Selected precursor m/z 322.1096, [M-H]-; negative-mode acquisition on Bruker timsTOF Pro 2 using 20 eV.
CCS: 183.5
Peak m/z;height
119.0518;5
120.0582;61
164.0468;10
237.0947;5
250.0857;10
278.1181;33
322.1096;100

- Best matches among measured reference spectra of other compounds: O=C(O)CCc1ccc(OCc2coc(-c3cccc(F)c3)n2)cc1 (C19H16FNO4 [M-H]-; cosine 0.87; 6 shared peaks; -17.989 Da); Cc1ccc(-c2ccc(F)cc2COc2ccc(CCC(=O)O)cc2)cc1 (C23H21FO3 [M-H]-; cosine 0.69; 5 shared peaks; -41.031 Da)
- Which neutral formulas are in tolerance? C19H17NO4 (+3.5 ppm), C19H18ClN3 (-6.3 ppm), C13H18N5O3P (+6.7 ppm); 49 CHNOPSFCl formulas within 10 ppm
- From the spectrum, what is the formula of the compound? C19H17NO4
- Formula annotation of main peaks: 278.1181 C18H16NO2-, 164.0468 C9H8O3-, 120.0582 C8H8O-
- Can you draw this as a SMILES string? O=C(O)CCc1ccc(OCc2coc(-c3ccccc3)n2)cc1
